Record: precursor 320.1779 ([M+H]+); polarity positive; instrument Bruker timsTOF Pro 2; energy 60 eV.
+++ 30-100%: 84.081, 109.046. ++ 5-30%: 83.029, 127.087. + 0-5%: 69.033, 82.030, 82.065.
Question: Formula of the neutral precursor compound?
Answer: C17H22FN3O2
Question: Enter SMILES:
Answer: O=C(NCc1cccc(F)c1)NC1CCN(C(=O)C2CC2)CC1
